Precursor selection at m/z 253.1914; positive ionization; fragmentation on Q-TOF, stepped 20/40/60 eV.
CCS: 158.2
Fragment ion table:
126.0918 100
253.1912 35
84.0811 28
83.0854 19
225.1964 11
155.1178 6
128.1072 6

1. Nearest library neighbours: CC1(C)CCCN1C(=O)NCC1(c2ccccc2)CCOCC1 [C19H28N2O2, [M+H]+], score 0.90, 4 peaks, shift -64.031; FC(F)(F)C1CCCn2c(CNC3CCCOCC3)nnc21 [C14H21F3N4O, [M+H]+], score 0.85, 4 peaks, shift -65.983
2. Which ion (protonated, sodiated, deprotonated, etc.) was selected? [M+H-H2O]+
3. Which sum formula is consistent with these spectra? C14H26N2O3
4. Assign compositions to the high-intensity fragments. 126.0918 C7H12NO+; 84.0811 C5H10N+; 83.0854 C6H11+
5. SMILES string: CCC(CC)(CNC(=O)N1CCCC1(C)C)C(=O)O
6. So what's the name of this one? 2-{[(2,2-dimethylpyrrolidine-1-carbonyl)amino]methyl}-2-ethylbutanoic acid
